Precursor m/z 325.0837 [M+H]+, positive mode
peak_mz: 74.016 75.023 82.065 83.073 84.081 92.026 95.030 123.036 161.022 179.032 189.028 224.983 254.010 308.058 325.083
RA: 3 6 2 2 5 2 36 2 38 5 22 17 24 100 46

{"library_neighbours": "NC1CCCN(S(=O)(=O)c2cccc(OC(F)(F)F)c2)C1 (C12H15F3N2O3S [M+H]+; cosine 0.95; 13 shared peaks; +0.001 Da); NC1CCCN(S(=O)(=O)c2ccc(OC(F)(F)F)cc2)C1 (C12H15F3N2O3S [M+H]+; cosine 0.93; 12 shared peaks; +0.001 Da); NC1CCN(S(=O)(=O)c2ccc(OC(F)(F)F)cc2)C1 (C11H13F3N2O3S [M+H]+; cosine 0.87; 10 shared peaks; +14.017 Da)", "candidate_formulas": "C12H15F3N2O3S (+2.7 ppm), C18H16N2S2 (+2.9 ppm), C11H17ClF4O4 (+3.9 ppm), C12H18F2N2O2S2 (-4.2 ppm); 87 CHNOPSFCl formulas within 10 ppm", "formula": "C12H15F3N2O3S", "smiles": "NCC1CCCN1S(=O)(=O)c1cccc(OC(F)(F)F)c1", "instrument": "Bruker timsTOF Pro 2", "collision_energy": "stepped 20/40/60 eV", "ccs": "170.8"}
